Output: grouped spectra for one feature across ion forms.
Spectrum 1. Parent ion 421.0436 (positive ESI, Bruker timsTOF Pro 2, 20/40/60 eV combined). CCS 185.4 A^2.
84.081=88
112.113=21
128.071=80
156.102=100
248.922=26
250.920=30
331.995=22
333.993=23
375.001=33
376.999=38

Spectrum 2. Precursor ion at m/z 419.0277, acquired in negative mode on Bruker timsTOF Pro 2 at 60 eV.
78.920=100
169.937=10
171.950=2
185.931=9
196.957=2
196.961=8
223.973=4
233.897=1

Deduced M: 420.0363 from 421.0436 as [M+H]+, 420.0350 from 419.0277 as [M-H]-.
{"formula": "C15H21BrN2O5S", "fragments": "from the [M-H]- precursor, 169.937 C6H3BrO-; 78.920 Br-", "smiles": "C1CN(C(=O)OCC)CCC1NS(=O)(=O)c1ccc(OC)c(Br)c1"}
